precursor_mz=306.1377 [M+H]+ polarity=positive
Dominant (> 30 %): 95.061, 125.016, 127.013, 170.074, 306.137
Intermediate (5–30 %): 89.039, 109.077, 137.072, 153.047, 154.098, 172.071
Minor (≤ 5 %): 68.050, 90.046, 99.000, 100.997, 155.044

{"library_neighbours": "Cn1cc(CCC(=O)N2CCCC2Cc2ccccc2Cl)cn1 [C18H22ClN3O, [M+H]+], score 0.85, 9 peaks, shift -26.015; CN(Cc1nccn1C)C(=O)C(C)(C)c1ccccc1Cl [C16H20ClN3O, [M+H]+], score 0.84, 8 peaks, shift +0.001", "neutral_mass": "305.1295", "formula": "C16H20ClN3O", "fragments": "170.074 C9H13ClN+, 154.098 C7H12N3O+, 153.047 C9H10Cl+, 137.072 C7H9N2O+, 125.016 C7H6Cl+, 109.077 C6H9N2+, 95.061 C5H7N2+, 89.039 C7H5+", "groups": "amide; benzene ring; pyrazole; aryl chloride", "smiles": "CC(Cc1ccccc1Cl)NC(=O)CCc1cnn(C)c1", "name": "N-[1-(2-chlorophenyl)propan-2-yl]-3-(1-methyl-1H-pyrazol-4-yl)propanamide", "instrument": "Bruker timsTOF Pro 2", "collision_energy": "20/40/60 eV combined", "ccs": "169.3"}
